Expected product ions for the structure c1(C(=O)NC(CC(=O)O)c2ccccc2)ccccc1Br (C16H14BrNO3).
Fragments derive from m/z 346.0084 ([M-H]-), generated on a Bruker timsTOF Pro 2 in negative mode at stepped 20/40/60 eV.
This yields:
MAJOR [over 30%]: m/z 78.9191 [Br-],197.9556 [C7H5BrNO-],346.0093 [C16H13BrNO3-]
MINOR [up to 5%]: m/z 147.0451 [C9H7O2-]
